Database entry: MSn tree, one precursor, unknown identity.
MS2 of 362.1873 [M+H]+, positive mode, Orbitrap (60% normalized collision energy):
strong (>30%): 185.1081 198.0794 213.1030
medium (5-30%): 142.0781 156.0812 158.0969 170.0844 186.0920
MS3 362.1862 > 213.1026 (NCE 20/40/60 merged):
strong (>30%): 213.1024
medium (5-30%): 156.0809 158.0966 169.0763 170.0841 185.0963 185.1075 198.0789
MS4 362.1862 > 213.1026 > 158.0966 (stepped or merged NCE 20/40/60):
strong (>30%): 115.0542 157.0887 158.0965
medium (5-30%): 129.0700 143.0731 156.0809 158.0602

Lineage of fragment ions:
C22H24N3O2+ -(C9H11NO)-> C13H13N2O+ -(C2HNO)-> C11H12N+
Formula	C22H23N3O2
Smiles	CCN(C(=O)Cn1nc(-c2ccc(C)c(C)c2)ccc1=O)c1ccccc1
